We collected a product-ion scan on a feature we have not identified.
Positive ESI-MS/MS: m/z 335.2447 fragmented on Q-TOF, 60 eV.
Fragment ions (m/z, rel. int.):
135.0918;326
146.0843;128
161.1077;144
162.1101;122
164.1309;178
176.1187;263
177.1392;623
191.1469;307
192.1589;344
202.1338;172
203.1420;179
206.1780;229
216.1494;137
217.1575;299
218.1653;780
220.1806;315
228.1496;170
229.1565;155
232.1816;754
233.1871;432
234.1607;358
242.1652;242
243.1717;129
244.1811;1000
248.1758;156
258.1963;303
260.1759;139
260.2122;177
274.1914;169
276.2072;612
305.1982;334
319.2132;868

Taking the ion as [M+H]+, the neutral mass is 335.2447 - 1.0073 = 334.2374 Da.
14 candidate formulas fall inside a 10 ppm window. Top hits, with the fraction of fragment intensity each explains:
C18H30N4O2 +1.6 ppm, 93%
C16H35N2O3P -3.3 ppm, 76%
C11H27FN10O +6.3 ppm, 84%
C14H26N10 +9.7 ppm, 75%
Preferred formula C18H30N4O2 -- +1.6 ppm, RDBE 6, strongest fragment support.
The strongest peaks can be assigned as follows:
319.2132 C17H27N4O2+, loss of CH4
305.1982 C16H25N4O2+, loss of C2H6
276.2072 C16H26N3O+, loss of C2H5NO
244.1811 C15H22N3+, loss of C3H9NO2
234.1607 C13H20N3O+, loss of C5H11NO
232.1816 C14H22N3+, loss of C4H9NO2
218.1653 C13H20N3+, loss of C5H11NO2
177.1392 C11H17N2+, loss of C7H14N2O2
135.0918 C8H11N2+, loss of C10H20N2O2
Possible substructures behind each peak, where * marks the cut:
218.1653 *CN(*)c1cc(C(C)(C)C)nc(C(C)(C)C)n1
Conclusion: (2S,4S)-1-(2,6-di-tert-butylpyrimidin-4-yl)-4-methoxypyrrolidine-2-carboxamide, C18H30N4O2, C1(C(N)=O)CC(OC)CN1c1cc(C(C)(C)C)nc(C(C)(C)C)n1.
